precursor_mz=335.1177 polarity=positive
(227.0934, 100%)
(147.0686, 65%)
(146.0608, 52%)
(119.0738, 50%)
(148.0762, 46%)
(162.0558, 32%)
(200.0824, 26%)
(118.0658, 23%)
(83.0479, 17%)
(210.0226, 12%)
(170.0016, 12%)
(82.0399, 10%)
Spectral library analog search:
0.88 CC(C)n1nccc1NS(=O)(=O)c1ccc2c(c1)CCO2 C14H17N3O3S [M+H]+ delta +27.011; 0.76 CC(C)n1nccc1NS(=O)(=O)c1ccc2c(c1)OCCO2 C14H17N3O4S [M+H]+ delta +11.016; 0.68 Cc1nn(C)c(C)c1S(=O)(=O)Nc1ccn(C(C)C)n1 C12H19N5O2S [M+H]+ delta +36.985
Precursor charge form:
[M+H]+
What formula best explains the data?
C15H18N4O3S
Composition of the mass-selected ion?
C15H19N4O3S+
Annotate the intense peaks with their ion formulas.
148.0762 C9H10NO+, 146.0608 C9H8NO+, 119.0738 C8H9N+
Best-matching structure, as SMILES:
c1cnn(C(C)C)c1NS(=O)(=O)c1ccc2c(c1)CCC(=O)N2
Instrument:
Bruker timsTOF Pro 2
Collision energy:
40 eV
CCS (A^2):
182.2
